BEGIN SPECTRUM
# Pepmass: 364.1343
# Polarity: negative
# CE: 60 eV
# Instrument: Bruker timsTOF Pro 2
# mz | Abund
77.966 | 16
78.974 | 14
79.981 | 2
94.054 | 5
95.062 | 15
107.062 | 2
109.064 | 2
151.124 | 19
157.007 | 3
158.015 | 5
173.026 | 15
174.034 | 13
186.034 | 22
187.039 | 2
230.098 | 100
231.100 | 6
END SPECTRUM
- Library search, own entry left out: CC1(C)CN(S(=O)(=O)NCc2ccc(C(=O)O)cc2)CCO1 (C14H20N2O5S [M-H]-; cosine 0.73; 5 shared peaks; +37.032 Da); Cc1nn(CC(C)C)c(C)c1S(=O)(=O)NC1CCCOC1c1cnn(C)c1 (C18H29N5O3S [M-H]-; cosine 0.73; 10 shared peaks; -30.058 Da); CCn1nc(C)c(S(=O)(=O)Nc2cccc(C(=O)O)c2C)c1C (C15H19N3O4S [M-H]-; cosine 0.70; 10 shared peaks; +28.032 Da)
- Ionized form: [M-H]-
- What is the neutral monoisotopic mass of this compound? 365.1409
- Formula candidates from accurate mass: C10H20F5N7S (-1.4 ppm), C17H23N3O4S (+1.8 ppm), C13H23N3O9 (-5.1 ppm), C21H15N7 (+7.3 ppm), C20H17F2N5 (-9.9 ppm); 82 CHNOPSFCl formulas within 10 ppm
- Suggest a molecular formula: C17H23N3O4S
- Note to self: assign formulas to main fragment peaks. 186.034 C6H8N3O2S-; 174.034 C5H8N3O2S-; 158.015 C5H6N2O2S-; 151.124 C9H15N2-; 95.062 C5H7N2-; 94.054 C5H6N2-; 78.974 HNO2S-; 77.966 NO2S-
- Neutral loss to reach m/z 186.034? C11H14O2
- Can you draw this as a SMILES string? Cc1nn(CC(C)C)c(C)c1S(=O)(=O)NCc1ccc(C(=O)O)cc1
